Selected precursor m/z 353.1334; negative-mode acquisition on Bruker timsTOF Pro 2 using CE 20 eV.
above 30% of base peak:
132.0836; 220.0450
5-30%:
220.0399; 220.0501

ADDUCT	[M-H]-
FORMULA	C20H22N2O2S
RDBE	11
SMILES	CN(C)C(=O)CSc1ccccc1C(=O)Nc1ccc2c(c1)CCC2
NAME	N-(2,3-dihydro-1H-inden-5-yl)-2-{[(dimethylcarbamoyl)methyl]sulfanyl}benzamide
